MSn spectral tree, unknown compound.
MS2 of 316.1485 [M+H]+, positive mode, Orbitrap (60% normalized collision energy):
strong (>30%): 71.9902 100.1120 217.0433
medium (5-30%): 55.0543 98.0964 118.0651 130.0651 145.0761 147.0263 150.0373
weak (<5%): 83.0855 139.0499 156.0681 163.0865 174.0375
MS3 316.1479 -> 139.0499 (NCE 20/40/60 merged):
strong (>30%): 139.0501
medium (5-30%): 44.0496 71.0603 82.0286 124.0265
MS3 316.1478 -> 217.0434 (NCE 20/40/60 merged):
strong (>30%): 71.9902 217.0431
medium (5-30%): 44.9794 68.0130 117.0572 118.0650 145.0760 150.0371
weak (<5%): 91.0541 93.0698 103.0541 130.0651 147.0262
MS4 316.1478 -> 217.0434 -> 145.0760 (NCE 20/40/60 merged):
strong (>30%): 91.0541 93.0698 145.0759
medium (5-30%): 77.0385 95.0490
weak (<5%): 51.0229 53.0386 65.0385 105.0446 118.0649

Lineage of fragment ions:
C17H22N3OS+ -(C6H13N)-> C11H9N2OS+
1. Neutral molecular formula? C17H21N3OS
2. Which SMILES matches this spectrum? Cc1ccc(-c2nsc(C(=O)N3CCCC(C)C3)c2N)cc1
